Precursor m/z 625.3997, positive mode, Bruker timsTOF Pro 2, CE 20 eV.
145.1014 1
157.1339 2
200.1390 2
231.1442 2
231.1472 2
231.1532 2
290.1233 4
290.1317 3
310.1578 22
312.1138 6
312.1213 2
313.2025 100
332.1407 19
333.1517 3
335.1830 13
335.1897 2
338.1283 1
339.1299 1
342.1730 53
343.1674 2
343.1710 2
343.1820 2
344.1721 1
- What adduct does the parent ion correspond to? [2M+H]+
- Write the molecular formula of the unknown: C18H24N4O
- Unsaturation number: 9
- Functional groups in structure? urea; benzene ring; pyrazole
- Propose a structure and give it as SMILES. CN(Cc1cnn(C)c1)C(=O)NC1CCCCc2ccccc21
